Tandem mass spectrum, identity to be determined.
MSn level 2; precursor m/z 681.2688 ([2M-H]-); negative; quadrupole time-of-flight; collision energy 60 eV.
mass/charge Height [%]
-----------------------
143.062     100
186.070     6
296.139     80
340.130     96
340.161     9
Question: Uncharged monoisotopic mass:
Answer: 341.1376
Question: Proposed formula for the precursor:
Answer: C36H37N6O8-
Question: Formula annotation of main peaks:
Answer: 340.130 C18H18N3O4-, 296.139 C17H18N3O2-, 143.062 C9H7N2-
Question: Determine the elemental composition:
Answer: C18H19N3O4
Question: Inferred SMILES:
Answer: O=C(c1ccn(-c2ccccc2)n1)N1CC2COCCC2(C(=O)O)C1
